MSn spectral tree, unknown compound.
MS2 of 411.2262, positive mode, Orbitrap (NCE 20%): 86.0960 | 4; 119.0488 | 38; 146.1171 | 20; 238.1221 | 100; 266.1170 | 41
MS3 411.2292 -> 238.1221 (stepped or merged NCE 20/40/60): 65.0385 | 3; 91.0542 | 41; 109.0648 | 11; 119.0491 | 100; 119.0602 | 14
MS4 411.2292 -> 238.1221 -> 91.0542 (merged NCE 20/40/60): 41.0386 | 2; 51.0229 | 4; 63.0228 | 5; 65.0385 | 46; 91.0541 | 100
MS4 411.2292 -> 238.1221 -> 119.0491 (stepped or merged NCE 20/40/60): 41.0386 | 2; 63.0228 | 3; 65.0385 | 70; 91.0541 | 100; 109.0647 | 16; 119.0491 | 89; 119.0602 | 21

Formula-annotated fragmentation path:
C24H31N2O4+ -(C8H15NO3)-> C16H16NO+ -(C9H9NO)-> C7H7+
C24H31N2O4+ -(C8H15NO3)-> C16H16NO+ -(C8H9N)-> C8H7O+
1. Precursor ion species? [M+H]+
2. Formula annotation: C24H30N2O4
3. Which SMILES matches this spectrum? COC(=O)C(CC(C)C)NC(=O)C(Cc1ccccc1)NC(=O)c1ccc(C)cc1
